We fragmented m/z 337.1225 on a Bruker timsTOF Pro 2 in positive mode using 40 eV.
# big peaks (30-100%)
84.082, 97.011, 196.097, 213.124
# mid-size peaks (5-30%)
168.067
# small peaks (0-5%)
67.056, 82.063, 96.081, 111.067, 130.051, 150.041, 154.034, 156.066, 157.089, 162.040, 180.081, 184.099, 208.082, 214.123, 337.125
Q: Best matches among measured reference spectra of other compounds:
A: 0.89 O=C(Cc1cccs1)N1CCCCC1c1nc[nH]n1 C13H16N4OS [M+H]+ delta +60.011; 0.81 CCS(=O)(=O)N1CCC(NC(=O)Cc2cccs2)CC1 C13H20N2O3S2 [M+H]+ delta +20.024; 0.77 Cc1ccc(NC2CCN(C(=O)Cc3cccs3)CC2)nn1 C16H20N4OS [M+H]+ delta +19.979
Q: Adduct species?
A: [M+H]+
Q: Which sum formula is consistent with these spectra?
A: C16H20N2O4S
Q: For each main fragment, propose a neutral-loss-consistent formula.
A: 213.124 C10H17N2O3+; 196.097 C10H14NO3+; 168.067 C8H10NO3+; 130.051 C5H8NO3+; 97.011 C5H5S+; 84.082 C5H10N+
Q: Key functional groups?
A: carboxylic acid, amide, lactam, piperidine, thiophene
Q: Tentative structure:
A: O=C(O)C1CC(=O)N(C2CCN(C(=O)Cc3ccsc3)CC2)C1
Q: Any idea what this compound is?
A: 5-oxo-1-{1-[2-(thiophen-3-yl)acetyl]piperidin-4-yl}pyrrolidine-3-carboxylic acid
